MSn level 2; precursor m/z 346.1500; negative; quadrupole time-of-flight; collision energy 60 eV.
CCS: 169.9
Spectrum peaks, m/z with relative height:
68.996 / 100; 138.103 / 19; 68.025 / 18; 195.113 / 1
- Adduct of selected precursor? [M-H]-
- Candidate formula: C14H20F3N5O2
- Putative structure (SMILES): C1CCC(Cn2cncn2)CN1C(=O)C(C)(C)NC(=O)C(F)(F)F
